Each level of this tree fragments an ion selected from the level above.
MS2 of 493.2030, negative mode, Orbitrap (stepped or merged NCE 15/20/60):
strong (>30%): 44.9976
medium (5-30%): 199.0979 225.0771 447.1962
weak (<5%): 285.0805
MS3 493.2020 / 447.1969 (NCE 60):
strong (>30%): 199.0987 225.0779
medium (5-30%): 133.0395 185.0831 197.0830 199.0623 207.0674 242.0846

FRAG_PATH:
C25H29N6O3S-, minus CH2O2 gives C24H27N6OS-
The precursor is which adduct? [M+HCOO]-
From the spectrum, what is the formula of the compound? C24H28N6OS
SMILES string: N1(c2cc(-c3nccn3CC(=O)N3CCN(c4ccccc4)CC3)ccn2)CCSCC1
Any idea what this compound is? 1-(4-PHENYLPIPERAZIN-1-YL)-2-{2-[2-(THIOMORPHOLIN-4-YL)PYRIDIN-4-YL]-1H-IMIDAZOL-1-YL}ETHAN-1-ONE
